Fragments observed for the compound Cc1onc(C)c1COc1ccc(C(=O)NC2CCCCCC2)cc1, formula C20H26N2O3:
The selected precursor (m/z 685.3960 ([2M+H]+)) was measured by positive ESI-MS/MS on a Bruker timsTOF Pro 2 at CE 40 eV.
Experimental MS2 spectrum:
Big peaks (> 30 %): 234.1492 [C14H20NO2+]	343.2021 [C20H27N2O3+] | Small peaks (≤ 5 %): 121.0287 [C7H5O2+]	138.0562 [C7H8NO2+]	230.0819 [C13H12NO3+]
CCS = 262.0
